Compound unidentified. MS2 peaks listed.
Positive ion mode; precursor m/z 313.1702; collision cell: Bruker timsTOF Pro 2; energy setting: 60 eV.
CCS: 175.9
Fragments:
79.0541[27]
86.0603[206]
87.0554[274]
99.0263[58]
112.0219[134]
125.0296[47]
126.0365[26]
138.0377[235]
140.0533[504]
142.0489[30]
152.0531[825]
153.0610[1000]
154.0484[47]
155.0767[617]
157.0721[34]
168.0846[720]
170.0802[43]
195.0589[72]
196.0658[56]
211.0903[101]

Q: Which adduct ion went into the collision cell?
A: [M+H]+
Q: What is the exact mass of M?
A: 312.1620
Q: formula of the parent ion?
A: C14H25N4O2S+
Q: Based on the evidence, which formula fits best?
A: C14H24N4O2S
Q: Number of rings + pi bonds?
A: 5
Q: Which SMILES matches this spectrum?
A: CC(=O)NCCNC(=O)NCCc1nc(C(C)(C)C)cs1
